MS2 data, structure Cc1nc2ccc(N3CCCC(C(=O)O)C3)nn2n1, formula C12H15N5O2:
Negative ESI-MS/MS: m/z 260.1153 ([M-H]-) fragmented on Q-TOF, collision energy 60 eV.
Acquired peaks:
78.022 (9), 105.043 (8), 106.039 (13), 106.042 (7), 107.048 (7), 121.052 (4, C5H5N4-), 133.052 (100, C6H5N4-), 134.060 (6), 148.062 (20, C6H6N5-)
CCS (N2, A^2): 165.6
